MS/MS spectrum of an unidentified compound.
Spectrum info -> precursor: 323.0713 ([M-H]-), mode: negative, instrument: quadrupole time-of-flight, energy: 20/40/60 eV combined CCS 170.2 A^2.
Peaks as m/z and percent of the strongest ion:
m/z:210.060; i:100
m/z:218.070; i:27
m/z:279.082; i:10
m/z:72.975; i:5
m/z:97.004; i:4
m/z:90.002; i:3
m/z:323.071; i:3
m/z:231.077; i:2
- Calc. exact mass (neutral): 324.0780
- State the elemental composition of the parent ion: C14H15N2O5S-
- Label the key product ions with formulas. 279.082 C13H15N2O3S-; 218.070 C11H10N2O3-; 97.004 C3HN2O2-; 90.002 C2H4NOS-; 72.975 C2HOS-
- m/z 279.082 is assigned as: C13H15N2O3S-
- Losses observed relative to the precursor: CO2 (carbon dioxide) to 279.082
- MolecularFormula: C14H16N2O5S
- Index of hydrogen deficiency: 8
- Substructures: carboxylic acid, amide, lactam, methoxy, thioether, benzene ring
- Assigned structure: COc1ccc(CNC(=O)CN2CSCC2=O)cc1C(=O)O
